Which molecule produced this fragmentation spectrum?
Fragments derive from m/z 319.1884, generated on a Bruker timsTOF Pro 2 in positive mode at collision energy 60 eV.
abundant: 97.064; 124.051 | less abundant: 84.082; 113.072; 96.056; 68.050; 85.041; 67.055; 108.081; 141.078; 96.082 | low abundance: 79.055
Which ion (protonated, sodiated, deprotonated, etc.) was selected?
[M+H]+
Molecular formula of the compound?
C15H22N6O2
What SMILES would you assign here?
CCn1cc(OC2CCCC2NC(=O)Cc2cnnn2C)cn1
